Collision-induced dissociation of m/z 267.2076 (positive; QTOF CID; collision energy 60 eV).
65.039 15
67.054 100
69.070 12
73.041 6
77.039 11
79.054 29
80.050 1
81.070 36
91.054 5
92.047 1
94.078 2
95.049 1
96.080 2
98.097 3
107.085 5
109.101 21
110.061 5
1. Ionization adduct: [M+H]+
2. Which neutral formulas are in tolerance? C8H26N8S (+0.8 ppm), C12H27FN2O3 (-0.9 ppm), C15H26N2O2 (+3.4 ppm), C10H27ClN6 (+6.6 ppm), C8H23FN8O (+9.2 ppm)
3. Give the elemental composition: C15H26N2O2
4. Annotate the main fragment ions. 109.101 C8H13+, 81.070 C6H9+, 79.054 C6H7+, 67.054 C5H7+, 65.039 C5H5+
5. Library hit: 3-(2-hydroxypropan-2-yl)-N-{spiro[2.5]octan-5-yl}azetidine-1-carboxamide
6. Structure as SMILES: CC(C)(O)C1CN(C(=O)NC2CCCC3(CC3)C2)C1
